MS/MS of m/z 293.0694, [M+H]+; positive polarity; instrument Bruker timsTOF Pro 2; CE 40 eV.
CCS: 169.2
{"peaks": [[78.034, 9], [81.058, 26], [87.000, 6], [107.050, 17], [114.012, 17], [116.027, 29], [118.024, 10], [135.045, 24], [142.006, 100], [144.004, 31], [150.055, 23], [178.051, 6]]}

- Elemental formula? C14H13ClN2O3
- Output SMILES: Cc1ccc(C(=O)O)cc1NC(=O)c1cc(Cl)cn1C
